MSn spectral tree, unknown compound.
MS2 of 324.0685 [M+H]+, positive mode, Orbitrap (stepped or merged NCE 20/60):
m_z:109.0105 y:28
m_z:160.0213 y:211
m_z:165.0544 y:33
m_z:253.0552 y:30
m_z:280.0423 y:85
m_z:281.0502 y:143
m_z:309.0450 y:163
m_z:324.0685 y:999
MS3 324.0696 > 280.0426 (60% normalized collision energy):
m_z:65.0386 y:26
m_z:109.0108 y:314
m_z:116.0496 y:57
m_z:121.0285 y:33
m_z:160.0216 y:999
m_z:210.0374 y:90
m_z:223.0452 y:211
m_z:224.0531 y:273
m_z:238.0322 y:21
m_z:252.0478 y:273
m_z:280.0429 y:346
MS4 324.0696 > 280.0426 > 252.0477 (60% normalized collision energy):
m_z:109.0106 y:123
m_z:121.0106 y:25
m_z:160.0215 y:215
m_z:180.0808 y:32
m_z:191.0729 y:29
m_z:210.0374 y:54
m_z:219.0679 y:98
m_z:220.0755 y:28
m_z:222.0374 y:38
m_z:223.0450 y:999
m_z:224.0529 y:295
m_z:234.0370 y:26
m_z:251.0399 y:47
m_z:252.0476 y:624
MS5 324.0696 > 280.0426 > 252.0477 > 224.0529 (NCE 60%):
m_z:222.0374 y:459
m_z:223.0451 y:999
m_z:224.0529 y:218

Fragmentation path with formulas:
C18H14NO3S+ -(C2H4O)-> C16H10NO2S+ -(CO)-> C15H10NOS+ -(CO)-> C14H10NS+
{"formula": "C18H13NO3S", "class": "1-benzopyrans", "smiles": "CCc1cc2c(=O)c(-c3nc4ccccc4s3)coc2cc1O"}
